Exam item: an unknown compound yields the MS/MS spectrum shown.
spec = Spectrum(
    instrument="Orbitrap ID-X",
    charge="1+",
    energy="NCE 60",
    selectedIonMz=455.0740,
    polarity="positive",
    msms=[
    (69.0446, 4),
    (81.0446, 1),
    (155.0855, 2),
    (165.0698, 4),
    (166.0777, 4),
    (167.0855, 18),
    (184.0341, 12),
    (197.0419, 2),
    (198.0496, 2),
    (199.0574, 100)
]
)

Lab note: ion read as [M+H]+, so M = 455.0740 - 1.0073 = 454.0667 Da.
With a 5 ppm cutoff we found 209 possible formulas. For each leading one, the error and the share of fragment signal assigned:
C16H15ClF4N4O5 0.0 ppm, 100%
C19H19FN2O6S2 -0.3 ppm, 100%
C23H14N6OS2 -0.7 ppm, 100%
C16H16Cl2N8O4 -1.0 ppm, 100%
C24H20Cl2N2OS -1.4 ppm, 100%
Coverage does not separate C24H20Cl2N2OS from C23H14N6OS2; the formula is C24H20Cl2N2OS (-1.4 ppm, RDBE 15).
Breaking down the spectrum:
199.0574 C13H11S+, loss of C11H10Cl2N2O
184.0341 C12H8S+, loss of C12H13Cl2N2O
69.0446 C3H5N2+, loss of C21H16Cl2OS
Putative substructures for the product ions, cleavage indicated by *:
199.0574 *Cc1ccc(Sc2ccccc2)cc1
184.0341 *c1ccc(Sc2ccccc2)cc1
69.0446 *n1ccnc1
The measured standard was Fenticonazole (C24H20Cl2N2OS), SMILES Clc1ccc(C(Cn2ccnc2)OCc2ccc(Sc3ccccc3)cc2)c(Cl)c1.
Isomers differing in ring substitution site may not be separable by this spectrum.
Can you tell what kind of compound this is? Organosulfur compounds > Thioethers > Aryl thioethers
